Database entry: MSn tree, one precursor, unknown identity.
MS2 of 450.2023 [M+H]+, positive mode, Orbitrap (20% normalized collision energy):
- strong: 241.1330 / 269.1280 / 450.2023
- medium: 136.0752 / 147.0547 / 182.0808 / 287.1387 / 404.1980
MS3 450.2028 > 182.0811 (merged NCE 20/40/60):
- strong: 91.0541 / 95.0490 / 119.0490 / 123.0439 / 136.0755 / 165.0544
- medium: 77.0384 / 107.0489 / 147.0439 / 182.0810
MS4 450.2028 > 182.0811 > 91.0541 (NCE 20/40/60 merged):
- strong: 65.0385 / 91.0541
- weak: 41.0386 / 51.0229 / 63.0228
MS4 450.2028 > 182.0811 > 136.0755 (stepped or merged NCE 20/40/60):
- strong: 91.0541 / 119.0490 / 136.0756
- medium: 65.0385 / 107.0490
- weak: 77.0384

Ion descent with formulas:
C25H28N3O5+ -(C16H16N2O2)-> C9H12NO3+ -(C2H5NO3)-> C7H7+
C25H28N3O5+ -(C16H16N2O2)-> C9H12NO3+ -(CH2O2)-> C8H10NO+
FORMULA: C25H27N3O5
SMILES: O=C(NC(Cc1ccc(O)cc1)C(=O)O)C1CCC(Cn2cnc3ccccc3c2=O)CC1
